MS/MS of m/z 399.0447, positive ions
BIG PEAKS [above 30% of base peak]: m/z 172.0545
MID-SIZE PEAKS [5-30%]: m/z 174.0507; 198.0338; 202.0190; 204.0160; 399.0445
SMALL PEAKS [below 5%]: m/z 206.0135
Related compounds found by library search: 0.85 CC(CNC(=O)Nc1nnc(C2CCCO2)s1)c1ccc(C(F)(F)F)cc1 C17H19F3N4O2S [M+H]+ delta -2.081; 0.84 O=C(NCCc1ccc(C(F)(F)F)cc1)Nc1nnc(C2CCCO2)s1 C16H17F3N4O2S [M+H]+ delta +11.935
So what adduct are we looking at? [M+H]+
Neutral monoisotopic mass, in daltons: 398.0371
Which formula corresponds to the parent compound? C16H16Cl2N4O2S
Major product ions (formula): 202.0190 C9H10Cl2N+, 172.0545 C6H10N3OS+
What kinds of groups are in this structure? urea, benzene ring, aryl chloride
Which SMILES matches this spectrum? C1(NC(=O)Nc2nnc(C3CCCO3)s2)CC1c1c(Cl)cccc1Cl
Instrument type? Bruker timsTOF Pro 2
Collision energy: 20 eV
CCS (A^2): 188.9
